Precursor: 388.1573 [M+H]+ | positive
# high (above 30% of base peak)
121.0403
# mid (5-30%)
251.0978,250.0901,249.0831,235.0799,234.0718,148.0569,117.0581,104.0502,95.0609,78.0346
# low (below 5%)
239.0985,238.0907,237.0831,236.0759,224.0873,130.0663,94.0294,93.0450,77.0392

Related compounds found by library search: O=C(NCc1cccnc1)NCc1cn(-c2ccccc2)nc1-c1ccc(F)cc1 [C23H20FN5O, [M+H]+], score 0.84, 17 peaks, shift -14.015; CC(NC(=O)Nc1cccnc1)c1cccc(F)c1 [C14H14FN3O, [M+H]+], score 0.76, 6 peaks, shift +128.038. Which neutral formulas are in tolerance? C22H18FN5O (+1.3 ppm), C18H26FNO5S (-4.0 ppm), C13H25Cl2F2N7 (-4.2 ppm), C9H22F5N7O2S (+6.3 ppm); 94 CHNOPSFCl formulas within 10 ppm. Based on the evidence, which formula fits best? C22H18FN5O. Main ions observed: 251.0978 C16H12FN2+; 250.0901 C16H11FN2+; 249.0831 C16H10FN2+; 121.0403 C6H5N2O+; 95.0609 C5H7N2+. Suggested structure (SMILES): O=C(NCc1cn(-c2ccccc2)nc1-c1ccc(F)cc1)Nc1cccnc1. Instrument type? Bruker timsTOF Pro 2. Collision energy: 60 eV. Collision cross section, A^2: 197.5.
